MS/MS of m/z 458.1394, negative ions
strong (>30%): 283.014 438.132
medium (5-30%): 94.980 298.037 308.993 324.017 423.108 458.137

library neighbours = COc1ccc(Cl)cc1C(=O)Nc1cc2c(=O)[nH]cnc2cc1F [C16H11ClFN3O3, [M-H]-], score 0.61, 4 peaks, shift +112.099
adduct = [M-H]-
candidate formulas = C22H23ClFN5O3 (-1.5 ppm), C23H27ClN3O3P (-2.6 ppm), C13H26ClN7O9 (-3.0 ppm), C27H22FNO5 (-3.3 ppm), C23H18F5N5 (-3.4 ppm); 132 CHNOPSFCl formulas within 5 ppm
formula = C22H23ClFN5O3
smiles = CN1CCN(C(=O)Oc2cc3c(Nc4cccc(Cl)c4F)ncnc3cc2OC)C(C)C1
instrument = Orbitrap ID-X
collision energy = NCE 30
